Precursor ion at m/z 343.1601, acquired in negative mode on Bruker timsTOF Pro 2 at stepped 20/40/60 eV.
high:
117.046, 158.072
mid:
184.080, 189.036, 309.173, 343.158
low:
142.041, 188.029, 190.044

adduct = [M-H]-
neutral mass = 344.1671
precursor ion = C18H23N4OS-
fragments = 188.029 C9H6N3S-; 184.080 C9H14NOS-; 158.072 C9H8N3-
formula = C18H24N4OS
rdbe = 9
groups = amide; aniline nitrogen; thioether; benzene ring; pyrimidine
smiles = CC(SCc1nc(N)c2ccccc2n1)C(=O)NC1CCCCC1
name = 2-{[(4-aminoquinazolin-2-yl)methyl]sulfanyl}-N-cyclohexylpropanamide
